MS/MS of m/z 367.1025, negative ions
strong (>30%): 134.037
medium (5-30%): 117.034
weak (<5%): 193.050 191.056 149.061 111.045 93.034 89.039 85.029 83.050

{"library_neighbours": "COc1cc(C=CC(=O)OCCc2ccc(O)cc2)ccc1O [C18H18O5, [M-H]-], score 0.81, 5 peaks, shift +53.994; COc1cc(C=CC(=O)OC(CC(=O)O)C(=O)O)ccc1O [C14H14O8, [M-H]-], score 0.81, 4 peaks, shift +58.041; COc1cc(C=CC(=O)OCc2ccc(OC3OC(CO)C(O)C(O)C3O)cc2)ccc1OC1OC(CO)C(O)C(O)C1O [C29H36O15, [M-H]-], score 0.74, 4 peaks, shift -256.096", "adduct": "[M-H]-", "candidate_formulas": "C19H17FN4OS (-2.5 ppm), C17H20O9 (-2.6 ppm), C13H22ClF5N2S (-4.0 ppm); 67 CHNOPSFCl formulas within 5 ppm", "formula": "C17H20O9", "diagnostic_ions": "191.056 = quinate", "class": "Organic oxygen compounds > Organooxygen compounds > Alcohols and polyols", "np_class": "Shikimates and Phenylpropanoids; Phenylpropanoids (C6-C3)", "smiles": "COc1cc(C=CC(=O)OC2CC(O)(C(=O)O)CC(O)C2O)ccc1O", "reported_from": "Coffea canephora, Artemisia annua and others", "instrument": "Orbitrap ID-X", "collision_energy": "NCE 60"}
